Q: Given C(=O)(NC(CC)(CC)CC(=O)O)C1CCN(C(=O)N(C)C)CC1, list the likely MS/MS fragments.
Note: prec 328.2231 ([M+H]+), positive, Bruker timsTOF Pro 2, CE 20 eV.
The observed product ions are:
abundant (above 30% of base peak): 111.092 [C6H11N2+] 155.082 [C7H11N2O2+] 328.224 [C16H30N3O4+]
less abundant (5-30%): 111.081 [C7H11O+] 129.092 [C7H13O2+] 137.071 [C7H9N2O+] 182.129 [C9H16N3O+] 183.113 [C9H15N2O2+]
low abundance (below 5%): 83.086 [C6H11+] 283.165 [C14H23N2O4+]
CCS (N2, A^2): 174.7
